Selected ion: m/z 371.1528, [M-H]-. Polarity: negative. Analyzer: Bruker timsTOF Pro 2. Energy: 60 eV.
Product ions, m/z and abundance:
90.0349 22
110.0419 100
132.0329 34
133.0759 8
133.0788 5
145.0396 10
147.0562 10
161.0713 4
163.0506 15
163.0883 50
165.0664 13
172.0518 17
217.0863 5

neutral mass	372.1598
precursor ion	C19H20FN4O3-
fragments	132.0329 C7H4N2O-; 110.0419 C6H5FN-; 90.0349 C6H4N-
formula	C19H21FN4O3
rdbe	11
smiles	c1cc(C(=O)N(C)CC(=O)Nc2cccc(F)c2)cnc1N1CCOCC1
